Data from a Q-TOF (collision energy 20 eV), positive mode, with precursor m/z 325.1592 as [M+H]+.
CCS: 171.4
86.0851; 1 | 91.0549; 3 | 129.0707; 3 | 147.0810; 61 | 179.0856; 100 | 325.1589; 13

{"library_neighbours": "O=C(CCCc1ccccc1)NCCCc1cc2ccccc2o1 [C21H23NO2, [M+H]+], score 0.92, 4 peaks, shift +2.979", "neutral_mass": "324.1508", "formula": "C16H24N2O3S", "rdbe": "6", "smiles": "CCS(=O)(=O)N1CCN(C(=O)CCCc2ccccc2)CC1"}
